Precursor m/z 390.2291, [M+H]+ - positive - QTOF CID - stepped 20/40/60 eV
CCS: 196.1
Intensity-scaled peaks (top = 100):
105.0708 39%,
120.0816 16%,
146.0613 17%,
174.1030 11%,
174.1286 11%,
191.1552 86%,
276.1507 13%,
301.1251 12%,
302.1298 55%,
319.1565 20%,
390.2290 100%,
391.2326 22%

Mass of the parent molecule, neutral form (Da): 389.2216. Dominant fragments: 302.1298 C19H16N3O+; 191.1552 C12H19N2+; 105.0708 C8H9+. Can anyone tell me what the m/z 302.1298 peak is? C19H16N3O+. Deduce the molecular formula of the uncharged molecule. C23H27N5O. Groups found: tertiary amine; urea; benzene ring; pyrrolidine; pyrazole. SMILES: Cn1cc(-c2ccccc2)c(NC(=O)NCc2cccc(CN3CCCC3)c2)n1.
